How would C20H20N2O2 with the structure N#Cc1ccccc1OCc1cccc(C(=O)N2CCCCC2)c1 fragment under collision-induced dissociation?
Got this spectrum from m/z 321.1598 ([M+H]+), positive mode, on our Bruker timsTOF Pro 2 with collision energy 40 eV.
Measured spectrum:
203.131 100 C13H17NO+
118.042 63 C8H6O+
236.071 33 C15H10NO2+
90.047 17 C7H6+
208.076 11 C14H10NO+
91.054 5 C7H7+
202.124 5 C13H16NO+
192.081 4 C14H10N+
112.076 4 C6H10NO+
165.071 3 C13H9+
89.039 3 C7H5+
188.108 2 C12H14NO+
180.082 2 C13H10N+
CCS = 173.2
